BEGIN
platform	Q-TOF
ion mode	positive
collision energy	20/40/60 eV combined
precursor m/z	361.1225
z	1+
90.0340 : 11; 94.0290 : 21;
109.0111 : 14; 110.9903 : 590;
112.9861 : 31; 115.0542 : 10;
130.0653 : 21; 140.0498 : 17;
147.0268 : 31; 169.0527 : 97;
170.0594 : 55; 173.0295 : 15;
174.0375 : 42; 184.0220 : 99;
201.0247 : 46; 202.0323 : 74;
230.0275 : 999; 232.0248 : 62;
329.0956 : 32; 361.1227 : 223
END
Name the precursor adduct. [M+H]+
What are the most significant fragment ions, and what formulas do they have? 329.0956 C17H17N2O3S+; 230.0275 C12H8NO2S+; 202.0323 C11H8NOS+; 201.0247 C11H7NOS+; 184.0220 C11H6NS+; 174.0375 C10H8NS+; 170.0594 C11H8NO+; 110.9903 C5H3OS+
Label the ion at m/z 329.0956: C17H17N2O3S+
Neutral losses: CH4O (methanol) to 329.0956
Based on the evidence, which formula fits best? C18H20N2O4S
Unsaturation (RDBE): 10
Top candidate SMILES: COCC1CN(C(=O)c2cccc(NC(=O)c3cccs3)c2)CCO1
